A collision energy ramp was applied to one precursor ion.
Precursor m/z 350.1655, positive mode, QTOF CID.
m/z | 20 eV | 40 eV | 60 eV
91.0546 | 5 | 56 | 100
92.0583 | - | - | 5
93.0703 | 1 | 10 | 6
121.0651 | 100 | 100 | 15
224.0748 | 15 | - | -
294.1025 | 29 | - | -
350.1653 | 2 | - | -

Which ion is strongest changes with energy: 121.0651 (C8H9O+) at the low end, 91.0546 (C7H7+) at the high end.
adduct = [M+H]+
fragments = 294.1025 C12H16N5O2S+, 224.0748 C11H14NO2S+, 121.0651 C8H9O+, 93.0703 C7H9+, 91.0546 C7H7+
formula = C16H23N5O2S
smiles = COc1ccccc1CN(C)C(=O)CSc1nnnn1C(C)(C)C
